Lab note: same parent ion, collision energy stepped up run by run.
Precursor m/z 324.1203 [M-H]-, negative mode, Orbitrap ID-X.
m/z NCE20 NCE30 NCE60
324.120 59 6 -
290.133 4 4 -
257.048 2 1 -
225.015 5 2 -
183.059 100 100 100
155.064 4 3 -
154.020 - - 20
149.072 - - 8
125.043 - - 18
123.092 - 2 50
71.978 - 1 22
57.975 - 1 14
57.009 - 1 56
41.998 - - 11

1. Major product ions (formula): 183.059 C8H11N2OS-; 154.020 C6H6N2OS-; 125.043 C7H9S-; 71.978 CN2S-; 57.975 CNS-; 57.009 CHN2O-; 41.998 CNO-
2. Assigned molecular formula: C15H23N3OS2
3. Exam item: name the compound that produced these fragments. N-cyclohexyl-2-[(4-ethyl-5-methyl-3-thienyl)carbonyl]hydrazinecarbothioamide
4. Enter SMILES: CCc1c(C(=O)NNC(=S)NC2CCCCC2)csc1C
